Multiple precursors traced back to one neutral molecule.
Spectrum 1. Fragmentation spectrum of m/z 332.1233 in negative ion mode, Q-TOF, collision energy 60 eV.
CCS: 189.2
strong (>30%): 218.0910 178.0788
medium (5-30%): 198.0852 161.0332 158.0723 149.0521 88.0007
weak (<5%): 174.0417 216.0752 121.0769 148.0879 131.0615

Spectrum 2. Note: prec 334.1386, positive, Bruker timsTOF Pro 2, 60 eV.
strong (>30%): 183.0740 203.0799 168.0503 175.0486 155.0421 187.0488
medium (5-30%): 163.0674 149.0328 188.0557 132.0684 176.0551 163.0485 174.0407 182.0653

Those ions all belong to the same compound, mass 333.1306 from 332.1233 as [M-H]-; 333.1313 from 334.1386 as [M+H]+.
What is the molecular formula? C14H18F3N3O3
Base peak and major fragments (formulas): from the [M+H]+ precursor, 203.0799 C9H10F3N2+, 187.0488 C8H6F3N2+, 175.0486 C7H6F3N2+, 155.0421 C7H5F2N2+, 149.0328 C5H4F3N2+
Molecular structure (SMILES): O=C(OC1CCOC1)N1CCC(c2ncc(C(F)(F)F)[nH]2)CC1
